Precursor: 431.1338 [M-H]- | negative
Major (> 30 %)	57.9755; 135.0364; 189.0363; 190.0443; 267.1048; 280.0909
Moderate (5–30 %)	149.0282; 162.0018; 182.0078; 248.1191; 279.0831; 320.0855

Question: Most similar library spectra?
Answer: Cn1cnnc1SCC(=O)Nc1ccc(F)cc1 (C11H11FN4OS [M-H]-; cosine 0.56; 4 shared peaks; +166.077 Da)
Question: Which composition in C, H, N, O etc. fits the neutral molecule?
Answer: C24H21FN4OS
Question: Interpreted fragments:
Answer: 320.0855 C18H14N3OS-; 280.0909 C16H14N3S-; 190.0443 C9H8N3S-; 189.0363 C9H7N3S-; 57.9755 CNS-
Question: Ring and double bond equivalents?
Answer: 16
Question: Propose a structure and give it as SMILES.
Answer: O=C(CSc1nnc(Cc2ccccc2)n1Cc1ccccc1)Nc1ccc(F)cc1
Question: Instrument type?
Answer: Orbitrap ID-X, MSn scans merged into one pseudo-MS2
Question: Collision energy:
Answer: NCE 20/30/40/60 merged
